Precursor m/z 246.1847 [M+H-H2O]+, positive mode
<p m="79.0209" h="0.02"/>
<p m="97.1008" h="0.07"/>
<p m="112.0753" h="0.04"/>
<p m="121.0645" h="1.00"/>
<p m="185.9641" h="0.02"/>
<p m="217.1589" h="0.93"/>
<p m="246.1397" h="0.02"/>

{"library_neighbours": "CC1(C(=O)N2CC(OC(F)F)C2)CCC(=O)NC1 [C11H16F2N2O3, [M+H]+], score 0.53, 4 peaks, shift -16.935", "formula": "C16H25NO2", "precursor_ion": "C16H24NO+", "class": "Benzenoids / Phenol ethers", "groups": "alcohol, primary amine, benzene ring", "smiles": "NCCC(O)c1cccc(OCC2CCCCC2)c1", "name": "Emixustat", "instrument": "Orbitrap ID-X", "collision_energy": "15% (normalized)"}
